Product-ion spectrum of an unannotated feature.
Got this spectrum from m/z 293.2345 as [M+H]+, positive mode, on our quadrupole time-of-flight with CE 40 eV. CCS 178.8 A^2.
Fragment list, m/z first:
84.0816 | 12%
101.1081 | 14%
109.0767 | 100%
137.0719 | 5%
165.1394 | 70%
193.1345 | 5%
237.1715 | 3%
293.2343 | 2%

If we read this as [M+H]+, the neutral should be 293.2345 - 1.0073 = 292.2272 Da.
Neutral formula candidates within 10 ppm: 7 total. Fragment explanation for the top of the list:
C13H29FN4O2 -0.8 ppm, 13%
C14H33N2O2P -2.5 ppm, 13%
C16H28N4O +3.1 ppm, 100%
C9H25FN10 +8.4 ppm, 50%
C13H32N4OS -8.4 ppm, 13%
C16H28N4O explains m/z 137.0719 as C7H9N2O+, a fragment for which C9H25FN10 has no subformula.
C16H28N4O is favoured by the fragmentation data (+3.1 ppm; RDBE 5).
Fragment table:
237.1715 C12H21N4O+, loss of butene (C4H8)
193.1345 C11H17N2O+, loss of C5H12N2
165.1394 C10H17N2+, loss of C6H12N2O
137.0719 C7H9N2O+, loss of C9H20N2
109.0767 C6H9N2+, loss of C10H20N2O
101.1081 C5H13N2+, loss of C11H16N2O
84.0816 C5H10N+, loss of C11H19N3O
Fragments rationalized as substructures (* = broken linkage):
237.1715 *n1nc(C)c(CC(=O)N2CCC(CN)C2)c1C
193.1345 *C(=O)Cc1c(C)nn(CC(C)C)c1C
165.1394 *Cc1c(C)nn(CC(C)C)c1C
137.0719 *C(=O)Cc1c(C)nn(*)c1C
So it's Cc1nn(CC(C)C)c(C)c1CC(=O)N1CCC(CN)C1, which fits C16H28N4O.
